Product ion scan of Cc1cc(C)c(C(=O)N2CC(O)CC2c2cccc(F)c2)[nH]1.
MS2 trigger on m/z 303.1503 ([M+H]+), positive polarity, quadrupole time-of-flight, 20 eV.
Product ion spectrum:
122.060	100	C7H8NO+
303.151	95	C17H20FN2O2+
182.098	23	C10H13FNO+
208.077	20	C11H11FNO2+
147.061	13	C10H8F+
190.066	7	C11H9FNO+
164.088	6	C10H11FN+
86.024	5	C3H4NO2+
Ion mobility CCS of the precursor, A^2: 165.4
